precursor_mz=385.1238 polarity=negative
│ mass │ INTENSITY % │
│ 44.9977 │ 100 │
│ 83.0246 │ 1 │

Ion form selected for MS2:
[M+HCOO]-
Formulas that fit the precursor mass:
C16H21FN2O3S (-0.3 ppm), C19H17F5 (+1.6 ppm), C11H22ClFN6OS (+2.2 ppm); 33 CHNOPSFCl formulas within 5 ppm
Which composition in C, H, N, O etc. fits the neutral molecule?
C16H21FN2O3S
SMILES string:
CCS(=O)(=O)N1CCC(C(=O)N2CCc3cc(F)ccc32)CC1
Instrument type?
Orbitrap ID-X
Collision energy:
NCE 20%
